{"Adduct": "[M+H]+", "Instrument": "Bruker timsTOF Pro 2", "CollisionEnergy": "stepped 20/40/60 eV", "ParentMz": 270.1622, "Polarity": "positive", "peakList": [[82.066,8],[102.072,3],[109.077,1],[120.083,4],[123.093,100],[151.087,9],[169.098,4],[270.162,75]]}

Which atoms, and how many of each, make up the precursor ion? C13H21FN3O2+. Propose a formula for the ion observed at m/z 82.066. C5H8N+. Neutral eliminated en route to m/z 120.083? C8H10N2O. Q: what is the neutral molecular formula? C13H20FN3O2. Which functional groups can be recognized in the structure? amide, alcohol, pyrrolidine, pyrazole. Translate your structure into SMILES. Cc1nn(C)c(C)c1CC(=O)N1CC(F)CC1CO.
